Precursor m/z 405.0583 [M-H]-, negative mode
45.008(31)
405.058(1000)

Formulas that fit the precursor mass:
C10H19F5N2O5S2 (+0.1 ppm), C18H18N2O5S2 (-0.3 ppm), C12H18Cl2F6N2O2 (+1.5 ppm), C16H19ClO10 (-2.7 ppm), C21H17F3OS2 (-4.2 ppm); 132 CHNOPSFCl formulas within 5 ppm
Assigned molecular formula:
C18H18N2O5S2
Which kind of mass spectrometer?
Orbitrap ID-X
Energy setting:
NCE 20%
